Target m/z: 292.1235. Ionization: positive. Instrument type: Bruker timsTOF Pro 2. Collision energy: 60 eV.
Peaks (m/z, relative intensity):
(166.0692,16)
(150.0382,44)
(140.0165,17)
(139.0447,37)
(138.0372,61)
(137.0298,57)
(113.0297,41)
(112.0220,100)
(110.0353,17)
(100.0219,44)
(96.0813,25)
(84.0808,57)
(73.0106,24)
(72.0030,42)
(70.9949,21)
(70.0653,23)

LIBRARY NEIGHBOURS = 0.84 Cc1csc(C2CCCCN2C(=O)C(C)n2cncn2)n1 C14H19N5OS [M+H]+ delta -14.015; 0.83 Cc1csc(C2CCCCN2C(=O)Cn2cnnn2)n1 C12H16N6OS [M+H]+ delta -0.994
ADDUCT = [M+H]+
CANDIDATE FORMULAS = C9H20ClF2N3O3 (+0.3 ppm), C13H23ClNO2P (+2.5 ppm), C10H15F6N3 (-2.7 ppm), C13H17N5OS (+2.9 ppm); 26 CHNOPSFCl formulas within 10 ppm
FORMULA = C13H17N5OS
FRAGMENTS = 150.0382 C8H8NS+, 139.0447 C7H9NS+, 138.0372 C7H8NS+, 137.0298 C7H7NS+, 113.0297 C5H7NS+, 112.0220 C5H6NS+, 100.0219 C4H6NS+, 84.0808 C5H10N+
DIAGNOSTIC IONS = 84.0808 = tetrahydropyridinium (piperidine type)
SMILES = Cc1csc(C2CCCCN2C(=O)Cn2cncn2)n1
